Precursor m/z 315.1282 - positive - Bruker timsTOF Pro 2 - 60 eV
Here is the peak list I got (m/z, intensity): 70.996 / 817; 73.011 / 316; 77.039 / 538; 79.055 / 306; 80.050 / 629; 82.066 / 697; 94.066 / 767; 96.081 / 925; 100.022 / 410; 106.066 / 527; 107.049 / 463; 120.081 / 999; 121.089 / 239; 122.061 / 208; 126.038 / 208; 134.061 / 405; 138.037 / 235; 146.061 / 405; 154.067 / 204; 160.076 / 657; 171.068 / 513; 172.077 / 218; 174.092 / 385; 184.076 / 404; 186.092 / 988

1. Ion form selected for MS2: [M+H]+
2. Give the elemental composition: C16H18N4OS
3. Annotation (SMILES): Cc1cccc2nc(C3CCN(Cc4cnns4)CC3)oc12
